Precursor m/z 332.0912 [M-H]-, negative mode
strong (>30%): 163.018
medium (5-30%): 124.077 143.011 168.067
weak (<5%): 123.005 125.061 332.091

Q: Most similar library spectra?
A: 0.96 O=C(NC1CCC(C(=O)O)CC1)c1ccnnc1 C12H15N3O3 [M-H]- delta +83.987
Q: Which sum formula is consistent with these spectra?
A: C15H15F4NO3
Q: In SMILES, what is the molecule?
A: O=C(NC1CCC(C(=O)O)CC1)c1ccc(F)cc1C(F)(F)F
Q: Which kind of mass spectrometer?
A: Bruker timsTOF Pro 2
Q: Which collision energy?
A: 40 eV
Q: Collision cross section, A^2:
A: 169.4
